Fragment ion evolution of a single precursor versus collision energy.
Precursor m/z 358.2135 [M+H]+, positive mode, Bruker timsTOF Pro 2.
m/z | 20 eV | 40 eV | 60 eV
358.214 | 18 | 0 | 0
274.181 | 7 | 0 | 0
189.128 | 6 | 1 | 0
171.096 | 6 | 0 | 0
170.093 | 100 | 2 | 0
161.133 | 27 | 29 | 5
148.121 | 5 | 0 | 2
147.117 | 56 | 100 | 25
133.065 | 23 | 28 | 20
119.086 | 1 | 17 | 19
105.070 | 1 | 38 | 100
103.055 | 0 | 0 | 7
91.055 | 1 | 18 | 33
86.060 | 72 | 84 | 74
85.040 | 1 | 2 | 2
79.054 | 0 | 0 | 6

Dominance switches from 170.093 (C7H12N3O2+) to 105.070 (C8H9+) across the collision energy range.
Identify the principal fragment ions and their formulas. 170.093 C7H12N3O2+; 161.133 C12H17+; 147.117 C11H15+; 133.065 C9H9O+; 119.086 C9H11+; 105.070 C8H9+; 91.055 C7H7+; 86.060 C4H8NO+. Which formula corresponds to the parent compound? C20H27N3O3. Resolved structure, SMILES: c1cc(CCC(=O)N2CCOCC2c2nc(C)no2)ccc1CC(C)C.
